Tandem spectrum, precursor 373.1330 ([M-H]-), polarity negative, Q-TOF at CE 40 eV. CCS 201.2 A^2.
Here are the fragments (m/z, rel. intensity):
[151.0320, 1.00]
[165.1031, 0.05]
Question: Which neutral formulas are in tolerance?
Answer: C20H23ClN2O3 (+1.5 ppm), C19H23N2O4P (+2.0 ppm), C16H19ClN8O (+8.7 ppm); 107 CHNOPSFCl formulas within 10 ppm
Question: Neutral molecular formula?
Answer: C20H23ClN2O3
Question: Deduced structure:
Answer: CCn1c(C)cc(C(=O)N2CC(C(=O)O)C(c3ccc(Cl)cc3)C2)c1C
Question: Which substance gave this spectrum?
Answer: (3S,4R)-4-(4-chlorophenyl)-1-(1-ethyl-2,5-dimethyl-1H-pyrrole-3-carbonyl)pyrrolidine-3-carboxylic acid
